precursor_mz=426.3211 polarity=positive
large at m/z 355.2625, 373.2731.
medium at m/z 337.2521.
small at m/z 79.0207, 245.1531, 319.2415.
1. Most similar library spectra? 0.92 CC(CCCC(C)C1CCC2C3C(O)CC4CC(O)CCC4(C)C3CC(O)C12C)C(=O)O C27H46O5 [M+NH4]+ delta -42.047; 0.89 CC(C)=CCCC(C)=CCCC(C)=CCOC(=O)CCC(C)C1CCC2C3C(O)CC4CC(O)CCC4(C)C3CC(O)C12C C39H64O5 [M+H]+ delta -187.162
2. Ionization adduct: [M+NH4]+
3. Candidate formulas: C24H40O5 (-0.7 ppm), C20H36F4N4 (-0.8 ppm), C18H41N4O4P (+1.8 ppm); 14 CHNOPSFCl formulas within 5 ppm
4. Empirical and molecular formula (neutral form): C24H40O5
5. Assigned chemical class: Bile acids, alcohols and derivatives
6. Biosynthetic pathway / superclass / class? Terpenoids > Steroids > Cholane steroids
7. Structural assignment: CC(CCC(=O)O)C1CCC2C3C(O)CC4CC(O)CCC4(C)C3CC(O)C12C
8. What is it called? cholic acid
9. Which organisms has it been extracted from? Homo sapiens, Caenorhabditis elegans
10. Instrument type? Orbitrap ID-X
11. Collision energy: NCE 20%
